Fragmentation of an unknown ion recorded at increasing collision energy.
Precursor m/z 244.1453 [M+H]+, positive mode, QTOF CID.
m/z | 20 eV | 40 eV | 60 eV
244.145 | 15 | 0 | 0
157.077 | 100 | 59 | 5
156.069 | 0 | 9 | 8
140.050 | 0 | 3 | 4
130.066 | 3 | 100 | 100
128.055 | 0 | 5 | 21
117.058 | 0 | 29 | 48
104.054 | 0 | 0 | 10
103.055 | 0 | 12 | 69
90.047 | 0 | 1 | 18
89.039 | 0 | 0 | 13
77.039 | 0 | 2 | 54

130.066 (C9H8N+) becomes the base peak at high energy, while 157.077 (C10H9N2+) holds that role at low energy.
- Which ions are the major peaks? 157.077 C10H9N2+; 130.066 C9H8N+; 117.058 C8H7N+; 103.055 C8H7+; 90.047 C7H6+; 89.039 C7H5+; 77.039 C6H5+
- Formula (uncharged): C14H17N3O
- Structure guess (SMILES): c1ccc(-n2cccn2)c(CNC2CCOC2)c1
